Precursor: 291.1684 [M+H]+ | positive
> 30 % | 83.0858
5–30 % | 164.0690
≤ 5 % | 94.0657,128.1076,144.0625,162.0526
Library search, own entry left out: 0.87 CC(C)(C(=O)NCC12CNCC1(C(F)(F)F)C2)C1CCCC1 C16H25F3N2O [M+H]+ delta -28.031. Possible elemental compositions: C16H25ClF2 (-0.6 ppm), C14H21F3N2O (+1.8 ppm), C11H22F4N2O2 (-2.1 ppm), C12H26N4S2 (+4.3 ppm); 15 CHNOPSFCl formulas within 10 ppm. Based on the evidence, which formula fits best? C14H21F3N2O. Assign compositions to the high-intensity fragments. 164.0690 C7H9F3N+, 83.0858 C6H11+. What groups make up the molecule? amide, secondary amine, piperidine, pyrrolidine, trifluoromethyl. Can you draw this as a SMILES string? CC1(C(=O)NCC23CNCC2(C(F)(F)F)C3)CCCC1. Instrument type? Bruker timsTOF Pro 2. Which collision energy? 40 eV. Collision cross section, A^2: 162.3.
